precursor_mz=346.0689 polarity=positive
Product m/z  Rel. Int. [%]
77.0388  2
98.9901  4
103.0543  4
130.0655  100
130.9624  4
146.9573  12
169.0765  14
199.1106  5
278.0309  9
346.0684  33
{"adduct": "[M+H]+", "formula": "C16H15N3O2S2", "fragments": "278.0309 C13H12NO2S2+, 169.0765 C11H9N2+, 146.9573 C4H3O2S2+, 130.9624 C4H3OS2+, 130.0655 C9H8N+", "smiles": "O=S(=O)(c1cccs1)N1CC(n2ccnc2)Cc2ccccc21", "instrument": "Bruker timsTOF Pro 2", "collision_energy": "20/40/60 eV combined", "ccs": "171.0"}
